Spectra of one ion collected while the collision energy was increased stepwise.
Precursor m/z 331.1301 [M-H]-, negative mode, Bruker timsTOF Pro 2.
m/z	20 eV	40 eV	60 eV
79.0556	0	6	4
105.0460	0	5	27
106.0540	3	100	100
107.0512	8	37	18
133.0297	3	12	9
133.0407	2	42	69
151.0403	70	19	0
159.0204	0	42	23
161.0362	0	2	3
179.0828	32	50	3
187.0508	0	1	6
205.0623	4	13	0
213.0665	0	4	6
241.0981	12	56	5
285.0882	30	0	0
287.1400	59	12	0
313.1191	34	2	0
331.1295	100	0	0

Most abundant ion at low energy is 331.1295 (C17H19N2O5-); at high energy it is 106.0540 (C6H6N2-).
Neutral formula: C17H20N2O5. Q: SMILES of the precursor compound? CCOC(=O)Nc1ccc(NC(=O)C2CC=CCC2C(=O)O)cc1.
